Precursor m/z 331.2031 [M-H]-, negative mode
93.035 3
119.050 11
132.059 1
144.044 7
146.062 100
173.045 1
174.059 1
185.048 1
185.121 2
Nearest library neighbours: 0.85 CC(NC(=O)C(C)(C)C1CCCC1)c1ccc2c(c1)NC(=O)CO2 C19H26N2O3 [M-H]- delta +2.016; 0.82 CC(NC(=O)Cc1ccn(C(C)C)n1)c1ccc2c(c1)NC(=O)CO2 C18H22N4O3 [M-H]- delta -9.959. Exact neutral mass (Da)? 332.2100. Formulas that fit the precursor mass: C19H28N2O3 (+1.2 ppm), C16H32N2O3S (-9.0 ppm), C14H26F2N6O (-9.8 ppm); 18 CHNOPSFCl formulas within 10 ppm. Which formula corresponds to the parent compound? C19H28N2O3. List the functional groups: amide, benzene ring. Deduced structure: CCOc1ccc(C2CC2NC(=O)C(NC(C)=O)C(C)(C)C)cc1. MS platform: Bruker timsTOF Pro 2. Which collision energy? 60 eV. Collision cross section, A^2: 194.8.
